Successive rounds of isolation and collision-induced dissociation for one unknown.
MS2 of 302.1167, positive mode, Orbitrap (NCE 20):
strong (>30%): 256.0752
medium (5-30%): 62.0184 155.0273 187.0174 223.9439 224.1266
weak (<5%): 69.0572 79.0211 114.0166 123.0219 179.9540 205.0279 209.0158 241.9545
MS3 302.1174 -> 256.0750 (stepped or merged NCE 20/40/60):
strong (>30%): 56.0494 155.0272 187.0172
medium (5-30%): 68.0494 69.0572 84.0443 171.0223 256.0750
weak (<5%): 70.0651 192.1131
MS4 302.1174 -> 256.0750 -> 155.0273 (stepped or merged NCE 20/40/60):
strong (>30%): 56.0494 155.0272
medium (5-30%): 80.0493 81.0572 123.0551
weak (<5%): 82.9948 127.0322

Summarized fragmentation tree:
C12H20N3O4S+ -(C2H6O)-> C10H14N3O3S+
Adduct: [M+H]+
Formula: C12H19N3O4S
Smiles: CCOC(=O)c1c(S(=O)(=O)N2CCCC2)nn(C)c1C
